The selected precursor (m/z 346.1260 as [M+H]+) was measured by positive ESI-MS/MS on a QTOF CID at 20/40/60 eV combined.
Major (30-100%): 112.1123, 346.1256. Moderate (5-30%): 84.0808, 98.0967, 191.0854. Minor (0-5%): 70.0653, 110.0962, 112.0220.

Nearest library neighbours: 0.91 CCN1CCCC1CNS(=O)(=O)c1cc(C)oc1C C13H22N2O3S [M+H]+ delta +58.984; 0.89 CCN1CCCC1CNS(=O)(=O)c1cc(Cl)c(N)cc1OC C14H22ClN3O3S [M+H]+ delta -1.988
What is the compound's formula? C14H23N3O3S2
Which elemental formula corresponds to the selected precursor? C14H24N3O3S2+
Can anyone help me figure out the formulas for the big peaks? 191.0854 C7H15N2O2S+, 112.1123 C7H14N+, 112.0220 C5H6NS+, 98.0967 C6H12N+, 84.0808 C5H10N+
Translate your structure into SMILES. CCN1CCCC1CNS(=O)(=O)c1ccc(CNC(C)=O)s1
